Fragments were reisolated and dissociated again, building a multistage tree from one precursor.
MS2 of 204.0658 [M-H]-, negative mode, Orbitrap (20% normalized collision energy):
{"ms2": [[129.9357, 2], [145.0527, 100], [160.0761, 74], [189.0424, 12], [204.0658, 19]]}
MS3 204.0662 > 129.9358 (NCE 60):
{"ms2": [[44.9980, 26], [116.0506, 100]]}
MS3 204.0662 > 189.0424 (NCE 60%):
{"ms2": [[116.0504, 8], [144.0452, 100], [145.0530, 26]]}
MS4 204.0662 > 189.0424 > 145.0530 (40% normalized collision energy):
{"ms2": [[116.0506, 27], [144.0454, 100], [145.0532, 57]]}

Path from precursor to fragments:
C11H10NO3- -(CH3)-> C10H7NO3- -(CO2)-> C9H7NO-
State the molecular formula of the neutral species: C11H11NO3. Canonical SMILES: COc1ccc2[nH]c(C)c(C(=O)O)c2c1.
